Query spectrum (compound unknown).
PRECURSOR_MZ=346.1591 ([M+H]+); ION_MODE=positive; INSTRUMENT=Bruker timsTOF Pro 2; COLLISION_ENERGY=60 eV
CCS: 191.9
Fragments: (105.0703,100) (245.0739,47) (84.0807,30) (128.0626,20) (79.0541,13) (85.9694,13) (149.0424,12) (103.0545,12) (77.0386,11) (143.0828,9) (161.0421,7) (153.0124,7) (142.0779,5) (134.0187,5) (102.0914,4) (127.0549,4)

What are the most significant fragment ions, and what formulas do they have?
245.0739 C13H13N2OS+; 153.0124 C6H5N2OS+; 143.0828 C6H11N2O2+; 105.0703 C8H9+; 103.0545 C8H7+; 84.0807 C5H10N+; 79.0541 C6H7+; 77.0386 C6H5+
What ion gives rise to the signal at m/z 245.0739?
C13H13N2OS+
What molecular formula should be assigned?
C18H23N3O2S
What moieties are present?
alcohol, urea, benzene ring, piperidine, thiazole
Give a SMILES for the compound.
s1c(NC(=O)N2CCC(O)CC2)nc(C)c1Cc1cccc(C)c1
